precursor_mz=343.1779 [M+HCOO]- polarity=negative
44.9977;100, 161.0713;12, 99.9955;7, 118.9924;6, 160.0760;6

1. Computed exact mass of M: 298.1794
2. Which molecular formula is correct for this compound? C17H22N4O
3. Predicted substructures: amide; secondary amine; benzene ring; imidazole
4. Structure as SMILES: CC(=O)Nc1cccc(C(C)NCc2cnc3n2CCC3)c1
5. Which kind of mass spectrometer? Orbitrap ID-X
6. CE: 60% (normalized)
